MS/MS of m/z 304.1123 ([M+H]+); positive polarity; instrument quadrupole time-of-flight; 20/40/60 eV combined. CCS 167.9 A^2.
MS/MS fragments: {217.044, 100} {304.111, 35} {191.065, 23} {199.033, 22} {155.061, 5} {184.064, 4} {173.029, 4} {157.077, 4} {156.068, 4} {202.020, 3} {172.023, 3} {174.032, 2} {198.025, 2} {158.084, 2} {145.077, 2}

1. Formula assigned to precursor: C15H18N3O2S+
2. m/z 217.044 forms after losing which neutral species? C4H9NO
3. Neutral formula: C15H17N3O2S
4. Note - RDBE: 9
5. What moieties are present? alcohol, urea, pyridine, thiophene
6. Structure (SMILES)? Cc1ccc(-c2ncccc2NC(=O)NC2(CO)CC2)s1
7. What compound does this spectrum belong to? 3-[1-(hydroxymethyl)cyclopropyl]-1-[2-(5-methylthiophen-2-yl)pyridin-3-yl]urea
